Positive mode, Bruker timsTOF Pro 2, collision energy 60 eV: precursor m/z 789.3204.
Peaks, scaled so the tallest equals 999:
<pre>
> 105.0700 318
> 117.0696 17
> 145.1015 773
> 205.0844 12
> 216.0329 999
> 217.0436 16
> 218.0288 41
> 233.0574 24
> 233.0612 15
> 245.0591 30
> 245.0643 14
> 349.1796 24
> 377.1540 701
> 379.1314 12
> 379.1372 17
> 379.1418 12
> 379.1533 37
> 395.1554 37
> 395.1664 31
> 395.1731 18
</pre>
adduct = [2M+H]+
formula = C19H26N2O5S
smiles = Cc1ccc(CC(CO)CNC(=O)c2cc(S(=O)(=O)N(C)C)c(C)o2)cc1
